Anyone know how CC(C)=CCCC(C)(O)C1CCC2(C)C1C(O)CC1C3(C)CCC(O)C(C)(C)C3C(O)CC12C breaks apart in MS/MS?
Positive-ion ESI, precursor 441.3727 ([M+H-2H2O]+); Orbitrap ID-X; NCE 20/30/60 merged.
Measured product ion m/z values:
441.3721: 1.00 [C30H49O2+]
423.3616: 0.95 [C30H47O+]
123.1163: 0.75 [C9H15+]
95.0851: 0.73 [C7H11+]
81.0695: 0.70 [C6H9+]
109.1007: 0.66 [C8H13+]
107.0851: 0.59 [C8H11+]
217.1948: 0.55 [C16H25+]
119.0851: 0.53 [C9H11+]
203.1790: 0.46 [C15H23+]
147.1164: 0.42 [C11H15+]
105.0694: 0.41 [C8H9+]
